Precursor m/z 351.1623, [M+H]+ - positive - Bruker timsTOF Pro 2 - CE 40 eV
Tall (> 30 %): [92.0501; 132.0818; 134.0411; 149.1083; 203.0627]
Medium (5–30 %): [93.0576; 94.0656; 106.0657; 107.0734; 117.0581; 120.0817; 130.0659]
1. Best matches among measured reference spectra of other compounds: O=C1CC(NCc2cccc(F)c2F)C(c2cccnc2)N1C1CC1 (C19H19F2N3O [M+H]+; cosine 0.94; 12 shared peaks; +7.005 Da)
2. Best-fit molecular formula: C20H19FN4O
3. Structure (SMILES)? N#Cc1ccc(CNC2CC(=O)N(C3CC3)C2c2cccnc2)cc1F
